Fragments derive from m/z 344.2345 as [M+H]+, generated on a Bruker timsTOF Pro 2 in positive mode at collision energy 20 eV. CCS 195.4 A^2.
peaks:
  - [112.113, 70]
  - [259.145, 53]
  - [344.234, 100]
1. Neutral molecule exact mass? 343.2260
2. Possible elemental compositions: C17H30FN3O3 (+0.3 ppm), C18H34NO3P (-1.2 ppm), C13H29N9S (+1.6 ppm), C20H29N3O2 (+3.6 ppm), C17H30F5N (-7.6 ppm); 19 CHNOPSFCl formulas within 10 ppm
3. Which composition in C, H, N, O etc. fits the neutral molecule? C20H29N3O2
4. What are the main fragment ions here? 259.145 C15H19N2O2+; 112.113 C7H14N+
5. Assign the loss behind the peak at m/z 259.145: C5H11N
6. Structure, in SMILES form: CC1CCCN(CC(=O)Nc2ccccc2C(=O)NC2CCCC2)C1
